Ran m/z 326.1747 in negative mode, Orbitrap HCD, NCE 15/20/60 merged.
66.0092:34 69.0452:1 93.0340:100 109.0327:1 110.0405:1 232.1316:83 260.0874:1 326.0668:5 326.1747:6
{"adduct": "[M-H]-", "neutral_mass": "327.1808", "formula": "C16H21N7O", "smiles": "c1(NCC)nc(NCC)nc(N(C#N)CCOc2ccccc2)n1", "name": "4,6-bis(ethylamino)-1,3,5-triazin-2-yl(2-phenoxyethyl)cyanamide"}
